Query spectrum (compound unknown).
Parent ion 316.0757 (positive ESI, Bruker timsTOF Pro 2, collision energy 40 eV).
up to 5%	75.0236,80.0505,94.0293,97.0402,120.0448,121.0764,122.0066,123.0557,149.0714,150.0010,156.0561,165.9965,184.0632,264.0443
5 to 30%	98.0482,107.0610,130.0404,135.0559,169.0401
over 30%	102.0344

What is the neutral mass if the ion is [M+H]+? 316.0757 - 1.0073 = 315.0684 Da.
Exam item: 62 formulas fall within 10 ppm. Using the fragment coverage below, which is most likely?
C15H13N3O3S +2.1 ppm, 100%
C10H8F3N7O2 -2.3 ppm, 97%
C11H12F2N5O2P -3.9 ppm, 100%
C9H14N7O2PS +5.4 ppm, 100%
C13H10FN7S -5.8 ppm, 97%
Equal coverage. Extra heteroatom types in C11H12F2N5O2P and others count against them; C15H13N3O3S stands (+2.1 ppm, RDBE 11).
Interpreting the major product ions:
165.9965 C7H4NO2S+, loss of C8H10N2O
135.0559 C7H7N2O+, loss of C8H7NO2S
122.0066 C6H4NS+, loss of C9H10N2O3
120.0448 C7H6NO+, loss of C8H8N2O2S
107.0610 C6H7N2+, loss of C9H7NO3S
102.0344 C7H4N+, loss of C8H10N2O3S
98.0482 C4H6N2O+, loss of C11H8NO2S
Suggested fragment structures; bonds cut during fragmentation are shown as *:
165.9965 *S(=O)(=O)c1cccc(C#N)c1
102.0344 *c1cccc(C#N)c1
98.0482 *N(*)c1cc(C)on1
So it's O=S(=O)(c1cccc(C#N)c1)N(CC#CC)c1cc(C)on1, which fits C15H13N3O3S.
